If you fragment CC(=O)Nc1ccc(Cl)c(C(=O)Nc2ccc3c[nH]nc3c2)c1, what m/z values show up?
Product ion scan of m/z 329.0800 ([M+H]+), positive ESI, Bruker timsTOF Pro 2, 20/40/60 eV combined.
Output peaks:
90.034 <115>;
99.000 <225>;
126.011 <283>;
168.022 <309>;
196.017 <1000>;
329.081 <649>
CCS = 173.8
